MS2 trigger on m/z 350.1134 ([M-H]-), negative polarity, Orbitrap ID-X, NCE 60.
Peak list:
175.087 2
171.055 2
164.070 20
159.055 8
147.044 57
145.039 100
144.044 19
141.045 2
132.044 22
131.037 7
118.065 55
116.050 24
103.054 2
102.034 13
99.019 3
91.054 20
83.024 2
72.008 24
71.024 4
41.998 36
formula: C19H17N3O4
smiles: O=C(Cn1ncc2ccccc2c1=O)NC(Cc1ccccc1)C(=O)O
